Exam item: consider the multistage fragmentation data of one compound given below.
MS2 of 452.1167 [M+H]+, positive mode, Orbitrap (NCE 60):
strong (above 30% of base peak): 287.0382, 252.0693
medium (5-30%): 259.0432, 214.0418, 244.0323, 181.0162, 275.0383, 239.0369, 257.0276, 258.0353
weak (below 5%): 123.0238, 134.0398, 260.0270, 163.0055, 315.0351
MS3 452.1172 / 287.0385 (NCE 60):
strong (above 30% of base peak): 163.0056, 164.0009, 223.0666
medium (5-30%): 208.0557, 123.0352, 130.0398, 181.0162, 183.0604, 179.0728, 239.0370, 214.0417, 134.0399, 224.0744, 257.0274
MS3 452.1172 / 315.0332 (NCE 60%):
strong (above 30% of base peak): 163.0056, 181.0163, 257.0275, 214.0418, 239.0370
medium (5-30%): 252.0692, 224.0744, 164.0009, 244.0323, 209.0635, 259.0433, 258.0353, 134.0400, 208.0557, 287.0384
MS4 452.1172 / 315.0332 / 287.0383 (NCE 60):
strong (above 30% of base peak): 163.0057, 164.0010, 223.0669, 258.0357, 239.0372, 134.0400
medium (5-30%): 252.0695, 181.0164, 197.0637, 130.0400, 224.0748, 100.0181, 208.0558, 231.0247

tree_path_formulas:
C24H20ClFN3O3+, minus C9H11NO2 gives C15H9ClFN2O+
C24H20ClFN3O3+, minus C8H11NO gives C16H9ClFN2O2+, minus CO gives C15H9ClFN2O+
Identify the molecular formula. C24H19ClFN3O3. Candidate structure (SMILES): CCOc1ccccc1NC(=O)Cn1c(=O)nc(-c2ccccc2F)c2cc(Cl)ccc21.
